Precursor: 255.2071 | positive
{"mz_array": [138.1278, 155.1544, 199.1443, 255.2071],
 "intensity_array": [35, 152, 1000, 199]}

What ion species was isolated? [M+H]+. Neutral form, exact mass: 254.1994. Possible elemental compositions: C14H26N2O2 (+1.6 ppm). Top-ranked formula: C14H26N2O2. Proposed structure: CC(C)(C)OC(=O)NC1CCCC12CCNCC2. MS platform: Orbitrap ID-X. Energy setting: NCE 20.
